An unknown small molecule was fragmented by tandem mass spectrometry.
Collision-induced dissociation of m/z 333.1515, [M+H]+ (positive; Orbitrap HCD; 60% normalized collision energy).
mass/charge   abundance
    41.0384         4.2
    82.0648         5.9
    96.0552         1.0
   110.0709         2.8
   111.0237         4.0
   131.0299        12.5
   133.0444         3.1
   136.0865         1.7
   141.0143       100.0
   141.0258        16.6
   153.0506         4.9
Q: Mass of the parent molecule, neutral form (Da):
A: 332.1449
Q: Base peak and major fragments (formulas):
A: 141.0143 C7H3F2O+; 82.0648 C5H8N+; 41.0384 C3H5+
Q: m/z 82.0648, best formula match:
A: C5H8N+
Q: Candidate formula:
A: C17H18F2N4O
Q: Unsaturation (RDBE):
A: 10
Q: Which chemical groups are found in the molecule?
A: amide; benzene ring; piperidine; aryl fluoride
Q: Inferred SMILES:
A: O=C(c1cc(F)cc(F)c1)N1CCC(c2nncn2C2CC2)CC1
